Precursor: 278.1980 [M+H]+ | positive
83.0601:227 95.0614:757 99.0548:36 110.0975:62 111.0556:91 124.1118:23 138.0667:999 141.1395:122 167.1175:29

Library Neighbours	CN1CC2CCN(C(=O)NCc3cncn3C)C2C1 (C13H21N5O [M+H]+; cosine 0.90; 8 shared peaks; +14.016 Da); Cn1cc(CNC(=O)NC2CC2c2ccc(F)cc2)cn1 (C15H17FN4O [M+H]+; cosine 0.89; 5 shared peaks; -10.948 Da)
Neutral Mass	277.1903
Candidate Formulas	C14H23N5O (+1.7 ppm), C14H31NS2 (+3.4 ppm), C12H28N3O2P (-4.3 ppm), C13H28ClN3O (-4.9 ppm), C13H27NO5 (+6.5 ppm); 6 CHNOPSFCl formulas within 10 ppm
Formula	C14H23N5O
Groups	tertiary amine; urea; piperidine; pyrrolidine; imidazole
Smiles	CN1CC2CCCN(C(=O)NCc3cncn3C)C2C1
Name	(4aS,7aS)-6-methyl-N-[(1-methyl-1H-imidazol-5-yl)methyl]-octahydro-1H-pyrrolo[3,4-b]pyridine-1-carboxamide
Instrument	Bruker timsTOF Pro 2
Collision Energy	40 eV
Ccs	163.6
